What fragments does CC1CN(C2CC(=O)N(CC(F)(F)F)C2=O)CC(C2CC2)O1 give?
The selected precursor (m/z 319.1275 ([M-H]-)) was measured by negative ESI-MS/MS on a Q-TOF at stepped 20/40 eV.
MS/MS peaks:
89.998; 4% C5NO-
139.028; 6%
159.014; 9% C6H3F2NO2-
178.010; 60%
179.019; 100%
299.120; 24% C14H17F2N2O3-
319.128; 45% C14H18F3N2O3-
Collision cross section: 169.3
